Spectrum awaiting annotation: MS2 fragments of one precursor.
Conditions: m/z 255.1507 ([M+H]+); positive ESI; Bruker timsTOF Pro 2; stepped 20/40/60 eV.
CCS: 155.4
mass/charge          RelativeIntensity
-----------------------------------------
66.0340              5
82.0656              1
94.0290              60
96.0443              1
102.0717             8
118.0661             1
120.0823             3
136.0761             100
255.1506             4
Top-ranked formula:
C13H19FN2O2
Structural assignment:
CC(C)n1cccc1C(=O)N1CC(F)CC1CO
